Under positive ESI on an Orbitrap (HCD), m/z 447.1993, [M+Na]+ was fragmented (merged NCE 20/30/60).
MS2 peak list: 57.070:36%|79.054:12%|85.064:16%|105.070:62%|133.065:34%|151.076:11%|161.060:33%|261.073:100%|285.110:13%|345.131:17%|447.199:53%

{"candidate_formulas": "C22H32O8 (+0.9 ppm), C16H25FN10O3 (+1.3 ppm), C23H31ClF2N2O (+1.8 ppm); 57 CHNOPSFCl formulas within 5 ppm", "formula": "C22H32O8", "rdbe": "7", "smiles": "CC(=O)OC1CC2C(COC(=O)CC(C)C)=COC(OC(=O)CC(C)C)C2C12CO2", "name": "Didrovaltrate", "main_family": "Caprifoliaceae"}
